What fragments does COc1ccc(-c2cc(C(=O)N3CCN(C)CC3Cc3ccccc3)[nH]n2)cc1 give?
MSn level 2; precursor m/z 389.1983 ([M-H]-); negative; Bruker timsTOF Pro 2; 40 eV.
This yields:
118.030 ... 77
129.034 ... 3 [C9H5O-]
143.025 ... 27
158.048 ... 55 [C9H6N2O-]
173.072 ... 53 [C10H9N2O-]
214.062 ... 9 [C11H8N3O2-]
227.070 ... 6 [C12H9N3O2-]
228.079 ... 12 [C12H10N3O2-]
229.085 ... 7 [C12H11N3O2-]
242.092 ... 3 [C13H12N3O2-]
359.152 ... 11 [C21H19N4O2-]
374.176 ... 100 [C22H22N4O2-]
389.199 ... 23 [C23H25N4O2-]
Collision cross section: 206.6
